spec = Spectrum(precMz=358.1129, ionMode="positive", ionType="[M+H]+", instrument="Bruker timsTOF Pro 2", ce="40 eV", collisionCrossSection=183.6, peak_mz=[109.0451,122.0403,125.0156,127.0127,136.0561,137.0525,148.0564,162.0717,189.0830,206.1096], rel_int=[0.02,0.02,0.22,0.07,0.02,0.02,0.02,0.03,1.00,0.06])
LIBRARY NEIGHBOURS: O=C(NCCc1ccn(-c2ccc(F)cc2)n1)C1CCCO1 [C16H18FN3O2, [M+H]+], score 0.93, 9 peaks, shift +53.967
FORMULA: C19H17ClFN3O
FRAGMENTS: 206.1096 C11H13FN3+; 189.0830 C11H10FN2+; 125.0156 C7H6Cl+
DIAGNOSTIC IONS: 125.0156 = chlorobenzyl
RDBE: 12
SMILES: O=C(Cc1ccc(Cl)cc1)NCCc1ccn(-c2ccc(F)cc2)n1
